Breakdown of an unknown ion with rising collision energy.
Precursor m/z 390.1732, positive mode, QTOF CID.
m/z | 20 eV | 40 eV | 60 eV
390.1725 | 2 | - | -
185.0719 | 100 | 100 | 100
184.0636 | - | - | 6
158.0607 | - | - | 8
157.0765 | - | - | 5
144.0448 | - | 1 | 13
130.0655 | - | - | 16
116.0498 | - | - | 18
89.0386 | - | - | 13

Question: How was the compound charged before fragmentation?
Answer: [M+H]+
Question: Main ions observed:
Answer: 185.0719 C11H9N2O+, 144.0448 C9H6NO+, 130.0655 C9H8N+, 116.0498 C8H6N+, 89.0386 C7H5+
Question: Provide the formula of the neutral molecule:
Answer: C22H20FN5O
Question: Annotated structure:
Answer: Cc1ccn(-c2ccccc2C(=O)NCCc2ccn(-c3ccc(F)cc3)n2)n1
Question: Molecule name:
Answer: N-{2-[1-(4-fluorophenyl)-1H-pyrazol-3-yl]ethyl}-2-(3-methyl-1H-pyrazol-1-yl)benzamide
